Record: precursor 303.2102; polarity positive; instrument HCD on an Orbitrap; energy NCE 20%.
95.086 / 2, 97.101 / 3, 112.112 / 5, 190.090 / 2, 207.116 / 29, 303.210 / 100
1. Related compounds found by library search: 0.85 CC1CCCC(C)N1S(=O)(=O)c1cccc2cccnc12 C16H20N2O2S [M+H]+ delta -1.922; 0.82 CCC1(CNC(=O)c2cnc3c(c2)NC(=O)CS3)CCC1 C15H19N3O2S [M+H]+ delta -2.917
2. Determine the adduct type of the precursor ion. [M+H]+
3. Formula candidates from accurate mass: C15H30N2O2S (+0.4 ppm), C13H24F2N6 (-0.4 ppm), C15H27F5 (-1.2 ppm), C23H26 (-1.7 ppm), C10H25F3N6O (-4.2 ppm)
4. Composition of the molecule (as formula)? C15H30N2O2S
5. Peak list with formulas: 207.116 C8H19N2O2S+, 112.112 C7H14N+, 97.101 C7H13+
6. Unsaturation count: 2
7. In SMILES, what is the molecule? CC(NCC1CCCCC1NS(C)(=O)=O)C1CCCC1
